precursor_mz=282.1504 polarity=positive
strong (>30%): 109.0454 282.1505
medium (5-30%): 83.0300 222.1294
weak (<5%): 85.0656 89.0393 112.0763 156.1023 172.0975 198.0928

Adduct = [M+H]+
Neutral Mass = 281.1427
Formula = C15H20FNO3
Fragments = 222.1294 C13H17FNO+, 198.0928 C10H13FNO2+, 172.0975 C8H14NO3+, 109.0454 C7H6F+, 85.0656 C5H9O+
Smiles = COC(=O)CN(Cc1cccc(F)c1)CC1CCCO1
Instrument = Bruker timsTOF Pro 2
Collision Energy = 20/40/60 eV combined
Ccs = 162.6
